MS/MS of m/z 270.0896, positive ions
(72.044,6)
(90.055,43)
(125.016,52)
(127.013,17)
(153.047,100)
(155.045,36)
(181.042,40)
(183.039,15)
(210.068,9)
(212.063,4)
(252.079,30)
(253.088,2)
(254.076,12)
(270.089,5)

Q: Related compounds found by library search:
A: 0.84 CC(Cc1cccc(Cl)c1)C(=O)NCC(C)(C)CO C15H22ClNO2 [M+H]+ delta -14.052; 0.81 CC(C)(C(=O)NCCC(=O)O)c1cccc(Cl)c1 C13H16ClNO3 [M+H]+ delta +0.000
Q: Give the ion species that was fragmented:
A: [M+H]+
Q: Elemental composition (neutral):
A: C13H16ClNO3
Q: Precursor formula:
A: C13H17ClNO3+
Q: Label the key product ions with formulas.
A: 153.047 C9H10Cl+, 125.016 C7H6Cl+, 90.055 C3H8NO2+
Q: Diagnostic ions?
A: 125.016 = chlorobenzyl
Q: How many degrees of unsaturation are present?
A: 6
Q: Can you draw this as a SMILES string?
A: CC(Cc1cccc(Cl)c1)C(=O)NCCC(=O)O
Q: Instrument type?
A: Bruker timsTOF Pro 2
Q: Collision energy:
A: 20 eV
Q: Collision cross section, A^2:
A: 155.1
